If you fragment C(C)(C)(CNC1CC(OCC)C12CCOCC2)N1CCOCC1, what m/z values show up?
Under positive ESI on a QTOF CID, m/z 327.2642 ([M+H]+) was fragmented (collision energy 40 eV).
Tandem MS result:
[<77.0390, 14>[C6H5+] <79.0545, 15>[C6H7+] <91.0550, 16>[C7H7+] <93.0707, 38>[C7H9+] <95.0862, 26>[C7H11+] <123.0815, 26>[C8H11O+] <141.0918, 11>[C8H13O2+] <142.1236, 100>[C8H16NO+]]
CCS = 178.9
